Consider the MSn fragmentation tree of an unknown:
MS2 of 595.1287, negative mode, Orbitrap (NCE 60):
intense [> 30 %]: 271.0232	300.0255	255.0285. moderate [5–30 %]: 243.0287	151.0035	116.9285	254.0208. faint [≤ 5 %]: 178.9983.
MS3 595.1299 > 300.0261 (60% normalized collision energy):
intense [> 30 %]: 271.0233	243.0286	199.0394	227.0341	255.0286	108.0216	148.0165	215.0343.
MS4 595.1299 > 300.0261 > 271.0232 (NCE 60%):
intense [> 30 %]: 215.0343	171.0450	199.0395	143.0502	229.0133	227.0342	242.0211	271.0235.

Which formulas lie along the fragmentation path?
C26H27O16- -(C11H19O9)-> C15H8O7- -(CHO)-> C14H7O6-
adduct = [M-H]-
formula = C26H28O16
smiles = O=c1c(OC2OC(CO)C(O)C(O)C2OC2OCC(O)(CO)C2O)c(-c2ccc(O)c(O)c2)oc2cc(O)cc(O)c12
